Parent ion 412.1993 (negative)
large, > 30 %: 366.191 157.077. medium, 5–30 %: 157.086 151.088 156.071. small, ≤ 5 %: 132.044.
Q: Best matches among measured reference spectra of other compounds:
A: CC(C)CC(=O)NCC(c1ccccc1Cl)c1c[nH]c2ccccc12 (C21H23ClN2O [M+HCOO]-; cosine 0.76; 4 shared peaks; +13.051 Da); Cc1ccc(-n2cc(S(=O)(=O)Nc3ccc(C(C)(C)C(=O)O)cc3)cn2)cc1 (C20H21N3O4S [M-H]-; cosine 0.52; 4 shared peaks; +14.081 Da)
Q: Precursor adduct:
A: [M+HCOO]-
Q: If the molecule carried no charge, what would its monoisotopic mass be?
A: 367.2008
Q: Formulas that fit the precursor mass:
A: C20H25N5O2 (+0.7 ppm), C17H34FNO2S2 (-1.1 ppm), C17H26FN5O3 (-2.4 ppm), C13H30N5O5P (+7.2 ppm); 34 CHNOPSFCl formulas within 10 ppm
Q: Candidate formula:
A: C20H25N5O2
Q: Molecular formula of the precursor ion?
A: C21H26N5O4-
Q: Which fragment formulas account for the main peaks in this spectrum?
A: 366.191 C20H24N5O2-, 157.077 C10H9N2-, 151.088 C8H11N2O-, 132.044 C8H6NO-
Q: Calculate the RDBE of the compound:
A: 11
Q: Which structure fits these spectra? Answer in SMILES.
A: CN1CC2C(CCCN2C(=O)NCCc2ccc(-n3cccn3)cc2)C1=O
Q: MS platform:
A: Bruker timsTOF Pro 2
Q: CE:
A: stepped 20/40/60 eV
Q: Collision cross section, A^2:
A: 198.4
